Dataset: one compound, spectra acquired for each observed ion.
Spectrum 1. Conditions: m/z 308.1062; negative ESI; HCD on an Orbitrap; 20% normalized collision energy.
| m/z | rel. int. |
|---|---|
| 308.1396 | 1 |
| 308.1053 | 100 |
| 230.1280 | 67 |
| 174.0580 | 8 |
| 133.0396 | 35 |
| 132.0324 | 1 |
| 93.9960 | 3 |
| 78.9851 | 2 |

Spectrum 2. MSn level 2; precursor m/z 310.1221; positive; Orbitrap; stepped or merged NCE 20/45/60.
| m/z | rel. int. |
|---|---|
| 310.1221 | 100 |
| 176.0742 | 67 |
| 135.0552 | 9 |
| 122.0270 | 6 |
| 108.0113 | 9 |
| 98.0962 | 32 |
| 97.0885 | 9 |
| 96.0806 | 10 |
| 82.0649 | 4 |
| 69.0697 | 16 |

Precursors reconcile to 309.1135 from 308.1062 as [M-H]-; 309.1148 from 310.1221 as [M+H]+.
Which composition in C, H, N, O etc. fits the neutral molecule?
C14H19N3O3S
What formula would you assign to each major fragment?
from the [M-H]- precursor, 230.1280 C13H16N3O-; 174.0580 C7H12NO2S-; 133.0396 C7H5N2O-
Translate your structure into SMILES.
CS(=O)(=O)N1CCC(CNc2nc3ccccc3o2)CC1
